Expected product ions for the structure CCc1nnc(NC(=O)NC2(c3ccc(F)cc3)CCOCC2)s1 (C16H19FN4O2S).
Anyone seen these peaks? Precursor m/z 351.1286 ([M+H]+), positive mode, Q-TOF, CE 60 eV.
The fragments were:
75.002 62
88.022 23
101.039 8 C8H5+
103.055 11 C8H7+
109.045 57 C7H6F+
113.017 32 C4H5N2S+
121.045 38 C8H6F+
123.061 10 C8H8F+
130.044 100 C4H8N3S+
146.053 8 C10H7F+
149.077 10 C10H10F+
156.023 14 C5H6N3OS+
